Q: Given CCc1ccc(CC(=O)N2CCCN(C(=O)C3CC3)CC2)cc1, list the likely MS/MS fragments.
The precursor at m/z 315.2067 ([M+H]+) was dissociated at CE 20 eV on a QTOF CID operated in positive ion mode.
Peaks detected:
101.1078 6
119.0862 5
126.0918 7
169.1341 100
247.1814 60
315.2071 56
